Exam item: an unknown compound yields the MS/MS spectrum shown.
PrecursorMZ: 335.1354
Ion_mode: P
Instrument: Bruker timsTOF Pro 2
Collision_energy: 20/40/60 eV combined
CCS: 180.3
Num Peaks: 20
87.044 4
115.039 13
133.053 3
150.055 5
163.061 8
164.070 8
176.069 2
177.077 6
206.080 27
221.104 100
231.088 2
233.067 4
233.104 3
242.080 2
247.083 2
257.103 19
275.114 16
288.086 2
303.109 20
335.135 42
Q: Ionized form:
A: [M+H]+
Q: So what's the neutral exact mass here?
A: 334.1277
Q: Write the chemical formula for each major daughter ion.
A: 303.109 C14H15N4O4+; 257.103 C13H13N4O2+; 221.104 C10H13N4O2+
Q: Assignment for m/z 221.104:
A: C10H13N4O2+
Q: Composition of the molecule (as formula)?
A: C15H18N4O5
Q: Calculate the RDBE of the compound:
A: 9
Q: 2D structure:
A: COC(=O)CCC(=O)Nc1nnc(-c2ccc(OC)cc2OC)[nH]1
